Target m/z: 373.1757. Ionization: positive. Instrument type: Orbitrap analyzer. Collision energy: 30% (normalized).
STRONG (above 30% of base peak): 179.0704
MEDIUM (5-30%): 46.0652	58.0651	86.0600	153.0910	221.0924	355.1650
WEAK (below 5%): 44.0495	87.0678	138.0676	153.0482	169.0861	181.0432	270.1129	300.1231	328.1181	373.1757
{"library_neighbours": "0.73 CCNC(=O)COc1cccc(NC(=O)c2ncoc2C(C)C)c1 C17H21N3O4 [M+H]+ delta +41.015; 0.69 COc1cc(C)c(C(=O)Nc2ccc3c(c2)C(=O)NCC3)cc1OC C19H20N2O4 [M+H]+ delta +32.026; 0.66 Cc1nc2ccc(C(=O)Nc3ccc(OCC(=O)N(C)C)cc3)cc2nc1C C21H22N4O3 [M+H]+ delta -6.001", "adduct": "[M+H]+", "candidate_formulas": "C20H24N2O5 (-0.3 ppm), C15H25ClN6O3 (+2.0 ppm), C13H21F5N6O (-3.4 ppm), C13H22ClFN10 (-4.6 ppm); 39 CHNOPSFCl formulas within 5 ppm", "formula": "C20H24N2O5", "fragments": "355.1650 C20H23N2O4+; 270.1129 C16H16NO3+; 221.0924 C11H13N2O3+; 179.0704 C10H11O3+; 153.0910 C9H13O2+; 86.0600 C4H8NO+; 58.0651 C3H8N+; 46.0652 C2H8N+", "smiles": "COc1cc(C(=O)Nc2cccc(OCC(=O)N(C)C)c2)cc(OC)c1C"}
